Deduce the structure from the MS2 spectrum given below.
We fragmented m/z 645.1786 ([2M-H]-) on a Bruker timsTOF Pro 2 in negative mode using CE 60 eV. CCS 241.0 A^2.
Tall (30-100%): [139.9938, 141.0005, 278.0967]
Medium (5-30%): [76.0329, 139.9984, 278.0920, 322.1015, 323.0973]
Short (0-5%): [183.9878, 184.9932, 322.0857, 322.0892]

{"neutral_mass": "323.0940", "formula": "C14H17N3O4S", "smiles": "CCn1nc(C)c(NS(=O)(=O)c2ccc(C(=O)O)cc2)c1C"}
